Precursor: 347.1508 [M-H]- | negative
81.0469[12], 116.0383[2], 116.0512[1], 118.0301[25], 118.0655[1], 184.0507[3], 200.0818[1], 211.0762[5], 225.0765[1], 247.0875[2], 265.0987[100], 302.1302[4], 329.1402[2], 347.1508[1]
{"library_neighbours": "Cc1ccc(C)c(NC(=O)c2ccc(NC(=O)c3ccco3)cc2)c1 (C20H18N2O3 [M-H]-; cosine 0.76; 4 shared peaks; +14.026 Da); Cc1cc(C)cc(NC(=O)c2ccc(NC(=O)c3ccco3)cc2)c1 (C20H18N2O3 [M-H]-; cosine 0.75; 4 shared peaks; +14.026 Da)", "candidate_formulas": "C20H20N4O2 (-1.6 ppm), C13H17FN10O (+2.9 ppm), C17H29FO2S2 (-3.5 ppm); 61 CHNOPSFCl formulas within 10 ppm", "formula": "C20H20N4O2", "groups": "amide; benzene ring; pyrazole", "smiles": "Cc1ccc(CNC(=O)c2ccccc2NC(=O)c2ccnn2C)cc1", "instrument": "Bruker timsTOF Pro 2", "collision_energy": "40 eV", "ccs": "185.6"}
